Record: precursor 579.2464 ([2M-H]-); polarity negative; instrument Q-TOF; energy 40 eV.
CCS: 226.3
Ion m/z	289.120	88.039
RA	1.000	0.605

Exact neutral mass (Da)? 290.1267. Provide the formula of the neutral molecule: C15H18N2O4. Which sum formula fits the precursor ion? C30H35N4O8-. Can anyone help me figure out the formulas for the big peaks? 289.120 C15H17N2O4-, 88.039 C3H6NO2-. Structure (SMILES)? OC(=O)C(C)NC(=O)Cc1ccc(N2CCCC2=O)cc1.
